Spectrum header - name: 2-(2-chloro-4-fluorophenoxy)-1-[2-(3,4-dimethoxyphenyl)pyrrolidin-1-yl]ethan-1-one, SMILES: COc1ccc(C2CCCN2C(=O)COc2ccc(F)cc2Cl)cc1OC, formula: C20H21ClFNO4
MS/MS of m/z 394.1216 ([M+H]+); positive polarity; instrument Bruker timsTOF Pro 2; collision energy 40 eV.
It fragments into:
(70.0657, 6%) / (83.0736, 12%) / (91.0550, 4%) / (121.0654, 11%) / (129.0707, 4%) / (131.0064, 5%) / (131.0857, 4%) / (137.0604, 6%) / (144.0576, 6%) / (145.0652, 11%) / (147.0804, 4%) / (149.0601, 7%) / (151.0760, 10%) / (159.0012, 36%) / (159.0810, 14%) / (160.0888, 80%) / (161.0603, 6%) / (176.0837, 19%) / (191.1073, 100%) / (228.0592, 8%)
